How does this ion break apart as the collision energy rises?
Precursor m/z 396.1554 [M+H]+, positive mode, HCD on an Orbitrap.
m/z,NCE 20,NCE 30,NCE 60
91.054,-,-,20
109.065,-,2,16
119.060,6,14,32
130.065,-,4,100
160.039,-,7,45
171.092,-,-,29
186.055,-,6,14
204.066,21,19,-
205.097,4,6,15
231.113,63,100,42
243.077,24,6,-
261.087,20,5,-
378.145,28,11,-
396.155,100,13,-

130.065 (C9H8N+) becomes the base peak at high energy, while 396.155 (C21H22N3O5+) holds that role at low energy.
Write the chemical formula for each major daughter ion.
378.145 C21H20N3O4+; 261.087 C13H13N2O4+; 243.077 C13H11N2O3+; 231.113 C13H15N2O2+; 205.097 C11H13N2O2+; 204.066 C11H10NO3+; 186.055 C11H8NO2+; 171.092 C11H11N2+
Which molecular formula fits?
C21H21N3O5
Annotation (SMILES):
O=C1c2ccccc2C(=O)N1CC(O)CNc1ccc(N2CCOCC2=O)cc1
